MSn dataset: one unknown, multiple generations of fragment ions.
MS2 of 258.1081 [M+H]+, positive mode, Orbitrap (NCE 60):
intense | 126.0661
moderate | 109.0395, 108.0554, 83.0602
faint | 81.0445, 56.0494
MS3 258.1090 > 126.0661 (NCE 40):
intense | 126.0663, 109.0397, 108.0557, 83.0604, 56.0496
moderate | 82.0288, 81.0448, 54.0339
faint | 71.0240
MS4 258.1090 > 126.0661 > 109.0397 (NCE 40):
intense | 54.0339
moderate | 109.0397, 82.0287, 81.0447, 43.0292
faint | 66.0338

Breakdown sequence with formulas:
C10H16N3O5+ -(C5H8O4)-> C5H8N3O+ -(H3N)-> C5H5N2O+
What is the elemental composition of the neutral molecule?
C10H15N3O5
Inferred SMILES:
OC1C(O)C(CO)OC1n1cc(C)c(N)nc1=O
What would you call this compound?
5-Methylcytidine
